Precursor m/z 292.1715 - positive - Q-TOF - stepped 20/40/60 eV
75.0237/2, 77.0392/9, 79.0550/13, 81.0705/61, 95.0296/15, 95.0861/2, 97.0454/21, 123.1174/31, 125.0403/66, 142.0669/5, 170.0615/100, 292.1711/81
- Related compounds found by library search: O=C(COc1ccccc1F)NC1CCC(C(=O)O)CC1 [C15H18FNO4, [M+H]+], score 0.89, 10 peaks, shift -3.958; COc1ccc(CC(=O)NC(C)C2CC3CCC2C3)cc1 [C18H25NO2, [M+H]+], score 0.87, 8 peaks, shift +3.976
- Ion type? [M+H]+
- Suggest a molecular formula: C17H22FNO2
- Which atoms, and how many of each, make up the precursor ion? C17H23FNO2+
- Give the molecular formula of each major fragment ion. 170.0615 C8H9FNO2+; 125.0403 C7H6FO+; 123.1174 C9H15+; 97.0454 C6H6F+; 81.0705 C6H9+
- Write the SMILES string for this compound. CC(NC(=O)COc1ccccc1F)C1CC2CCC1C2
